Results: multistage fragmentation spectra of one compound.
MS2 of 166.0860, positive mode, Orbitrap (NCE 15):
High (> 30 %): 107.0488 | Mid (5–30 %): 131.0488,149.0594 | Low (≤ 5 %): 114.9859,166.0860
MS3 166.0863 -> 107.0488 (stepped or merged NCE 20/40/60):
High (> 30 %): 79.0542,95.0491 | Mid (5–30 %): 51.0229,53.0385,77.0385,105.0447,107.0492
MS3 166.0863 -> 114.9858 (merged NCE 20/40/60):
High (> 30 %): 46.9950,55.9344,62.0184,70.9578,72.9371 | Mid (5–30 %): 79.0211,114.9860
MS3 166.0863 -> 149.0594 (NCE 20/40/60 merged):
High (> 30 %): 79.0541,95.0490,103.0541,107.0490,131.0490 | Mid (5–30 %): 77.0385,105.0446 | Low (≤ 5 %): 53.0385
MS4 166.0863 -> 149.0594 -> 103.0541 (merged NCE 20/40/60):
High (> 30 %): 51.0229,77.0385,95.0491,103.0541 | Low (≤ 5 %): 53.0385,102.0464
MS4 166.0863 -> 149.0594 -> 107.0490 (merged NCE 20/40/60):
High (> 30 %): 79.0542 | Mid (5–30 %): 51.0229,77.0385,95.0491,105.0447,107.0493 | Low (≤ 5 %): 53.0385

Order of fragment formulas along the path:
C9H12NO2+ -(C2H5NO)-> C7H7O+
C9H12NO2+ -(H3N)-> C9H9O2+ -(CH2O2)-> C8H7+
C9H12NO2+ -(H3N)-> C9H9O2+ -(C2H2O)-> C7H7O+
Q: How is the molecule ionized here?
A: [M+H]+
Q: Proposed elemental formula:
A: C9H11NO2
Q: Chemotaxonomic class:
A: Organic acids and derivatives > Carboxylic acids and derivatives
Q: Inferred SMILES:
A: NC(CC(=O)O)c1ccccc1
